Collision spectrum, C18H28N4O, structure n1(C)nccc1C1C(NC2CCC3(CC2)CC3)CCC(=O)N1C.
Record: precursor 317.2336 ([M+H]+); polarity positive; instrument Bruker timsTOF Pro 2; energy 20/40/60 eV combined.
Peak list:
intense [> 30 %]: [109.1020 [C8H13+]; 150.1032 [C8H12N3+]; 178.0984 [C9H12N3O+]; 286.1920 [C17H24N3O+]; 317.2341 [C18H29N4O+]]
moderate [5–30 %]: [79.0550 [C6H7+]; 81.0708 [C6H9+]; 95.0611 [C5H7N2+]; 109.0767 [C6H9N2+]; 133.0768 [C8H9N2+]; 136.0875 [C7H10N3+]; 180.1142 [C9H14N3O+]; 192.1141 [C10H14N3O+]; 209.1409 [C10H17N4O+]; 232.1814 [C14H22N3+]; 244.1816 [C15H22N3+]]
CCS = 178.6
